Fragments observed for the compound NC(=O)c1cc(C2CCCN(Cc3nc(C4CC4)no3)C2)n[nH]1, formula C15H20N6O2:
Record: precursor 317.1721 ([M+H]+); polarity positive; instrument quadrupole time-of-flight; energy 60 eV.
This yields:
mz: [77.0389, 79.0542, 82.0658, 91.0546, 94.0653, 96.0812, 103.0544, 105.0701, 106.0652, 108.0809, 118.0655, 119.0496, 119.0733, 132.0814, 133.0861, 134.0969, 135.0928, 147.0558, 161.0713, 190.0984]
relInt: [0.11, 0.09, 0.05, 0.29, 0.06, 0.04, 0.05, 0.05, 0.10, 0.05, 0.12, 0.04, 0.08, 0.11, 0.07, 0.25, 0.42, 0.43, 0.10, 1.00]
assignment: ["C6H5+", "C6H7+", "C5H8N+", null, "C6H8N+", "C6H10N+", null, null, "C7H8N+", null, "C8H8N+", null, "C8H9N+", null, null, null, "C8H11N2+", "C8H7N2O+", "C9H9N2O+", "C10H12N3O+"]
